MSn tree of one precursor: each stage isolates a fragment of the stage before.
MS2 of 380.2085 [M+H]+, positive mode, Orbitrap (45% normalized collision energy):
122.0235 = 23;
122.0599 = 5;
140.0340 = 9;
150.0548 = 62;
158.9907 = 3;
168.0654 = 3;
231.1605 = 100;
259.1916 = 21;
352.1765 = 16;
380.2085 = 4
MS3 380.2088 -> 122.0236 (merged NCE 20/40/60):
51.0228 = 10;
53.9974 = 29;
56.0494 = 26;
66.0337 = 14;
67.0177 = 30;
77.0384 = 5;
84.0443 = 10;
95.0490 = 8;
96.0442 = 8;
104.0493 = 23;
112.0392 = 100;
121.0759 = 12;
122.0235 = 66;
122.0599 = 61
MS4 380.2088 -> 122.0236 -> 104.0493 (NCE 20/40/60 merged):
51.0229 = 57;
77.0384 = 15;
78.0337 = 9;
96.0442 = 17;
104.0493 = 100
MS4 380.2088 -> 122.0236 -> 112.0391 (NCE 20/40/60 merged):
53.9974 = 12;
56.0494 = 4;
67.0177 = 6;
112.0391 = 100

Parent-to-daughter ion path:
C21H26N5O2+ -(C15H22N4)-> C6H4NO2+
1. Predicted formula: C21H25N5O2
2. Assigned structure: C1CC1c1ccc(N2CC3CN(C(=O)c4cccnc4OCC)CC3C2)nn1
